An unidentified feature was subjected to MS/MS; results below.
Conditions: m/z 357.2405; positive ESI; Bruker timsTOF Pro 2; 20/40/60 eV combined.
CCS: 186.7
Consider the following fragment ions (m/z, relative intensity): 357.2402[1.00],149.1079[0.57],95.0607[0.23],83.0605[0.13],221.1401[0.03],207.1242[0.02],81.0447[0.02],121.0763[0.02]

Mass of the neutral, [M+H]+ basis: 357.2405 - 1.0073 = 356.2332 Da
Elemental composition C19H28N6O (+2.1 ppm, RDBE 9), picked from 26 formulas within 10 ppm.
Main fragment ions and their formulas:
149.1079 C9H13N2+, loss of C10H16N4O
95.0607 C5H7N2+, loss of C14H22N4O
83.0605 C4H7N2+, loss of C15H22N4O
Record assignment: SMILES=c1cc(CNCC2CCC(c3nc(C4CC4)n[nH]3)O2)n(CC2CCC2)n1; formula=C19H28N6O
